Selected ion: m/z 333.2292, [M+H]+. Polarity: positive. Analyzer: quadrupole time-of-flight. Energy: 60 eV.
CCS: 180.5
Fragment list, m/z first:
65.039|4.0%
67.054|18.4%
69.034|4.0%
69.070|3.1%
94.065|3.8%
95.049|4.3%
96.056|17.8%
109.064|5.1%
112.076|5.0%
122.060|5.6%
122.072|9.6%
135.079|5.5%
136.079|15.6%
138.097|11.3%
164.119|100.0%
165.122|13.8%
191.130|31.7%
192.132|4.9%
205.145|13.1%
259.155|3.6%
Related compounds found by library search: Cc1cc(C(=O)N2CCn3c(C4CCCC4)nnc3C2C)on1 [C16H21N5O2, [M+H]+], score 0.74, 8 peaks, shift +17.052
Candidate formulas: C18H28N4O2 (+2.1 ppm), C13H26F2N8 (-8.8 ppm), C15H29F5N2 (-9.5 ppm); 14 CHNOPSFCl formulas within 10 ppm
Elemental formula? C18H28N4O2
Major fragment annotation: 205.145 C11H17N4+; 191.130 C10H15N4+; 164.119 C9H14N3+; 96.056 C4H6N3+; 67.054 C5H7+
What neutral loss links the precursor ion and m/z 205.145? C7H12O2
Calculate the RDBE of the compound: 7
Which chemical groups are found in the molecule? amide; methoxy
Record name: 3-cyclopentyl-7-[1-(methoxymethyl)cyclobutanecarbonyl]-8-methyl-5H,6H,7H,8H-[1,2,4]triazolo[4,3-a]pyrazine
Canonical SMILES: COCC1(C(=O)N2CCn3c(C4CCCC4)nnc3C2C)CCC1
